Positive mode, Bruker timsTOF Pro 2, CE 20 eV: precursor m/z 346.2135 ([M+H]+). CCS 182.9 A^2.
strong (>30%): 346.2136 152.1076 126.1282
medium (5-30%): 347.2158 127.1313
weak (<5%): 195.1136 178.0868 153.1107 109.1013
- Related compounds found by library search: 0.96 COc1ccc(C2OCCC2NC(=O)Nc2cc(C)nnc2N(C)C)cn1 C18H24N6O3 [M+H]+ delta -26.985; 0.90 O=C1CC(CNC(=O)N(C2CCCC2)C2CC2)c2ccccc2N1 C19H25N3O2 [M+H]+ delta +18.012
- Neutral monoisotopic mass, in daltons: 345.2052
- What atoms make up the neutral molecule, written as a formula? C19H27N3O3
- Substructure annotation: amide, methoxy, urea, benzene ring, piperidine
- Give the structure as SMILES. N1(C(=O)NCc2cccc(NC(=O)COC)c2)CCCC2CCCC21
